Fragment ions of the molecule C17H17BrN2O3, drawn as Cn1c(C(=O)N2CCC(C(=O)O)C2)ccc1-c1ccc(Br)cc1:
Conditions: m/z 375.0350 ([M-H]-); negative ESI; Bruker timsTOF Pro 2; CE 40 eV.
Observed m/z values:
MAJOR (30-100%): [78.918 [Br-]; 233.993 [C11H9BrN-]]
MODERATE (5-30%): [331.044 [C16H16BrN2O-]]
CCS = 191.8
